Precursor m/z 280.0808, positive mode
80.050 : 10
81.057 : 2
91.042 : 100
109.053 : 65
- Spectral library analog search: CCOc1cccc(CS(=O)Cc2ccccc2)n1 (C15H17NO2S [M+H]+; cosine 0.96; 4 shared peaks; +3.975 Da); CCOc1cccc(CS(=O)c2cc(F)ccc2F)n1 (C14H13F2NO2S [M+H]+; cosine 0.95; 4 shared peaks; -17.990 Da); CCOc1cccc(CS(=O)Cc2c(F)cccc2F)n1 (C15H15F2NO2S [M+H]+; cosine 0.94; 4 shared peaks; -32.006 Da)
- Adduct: [M+H]+
- Neutral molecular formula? C14H14FNO2S
- SMILES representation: c1c(F)cccc1S(=O)Cc1cccc(OCC)n1
- Substance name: 2-ethoxy-6-[(3-fluorobenzenesulfinyl)methyl]pyridine
- Instrument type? Bruker timsTOF Pro 2
- Which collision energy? 60 eV
- CCS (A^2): 155.2
